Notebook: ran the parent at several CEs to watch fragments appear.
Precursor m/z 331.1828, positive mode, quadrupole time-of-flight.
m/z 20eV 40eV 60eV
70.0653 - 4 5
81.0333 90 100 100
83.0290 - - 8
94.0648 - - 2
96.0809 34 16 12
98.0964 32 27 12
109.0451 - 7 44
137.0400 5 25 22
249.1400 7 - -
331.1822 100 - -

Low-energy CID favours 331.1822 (C19H24FN2O2+), whereas high-energy CID favours 81.0333 (C5H5O+).
Q: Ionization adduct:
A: [M+H]+
Q: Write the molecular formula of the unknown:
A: C19H23FN2O2
Q: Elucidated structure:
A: Cc1cc(C(=O)N(Cc2ccco2)C2CCN(C)CC2)ccc1F
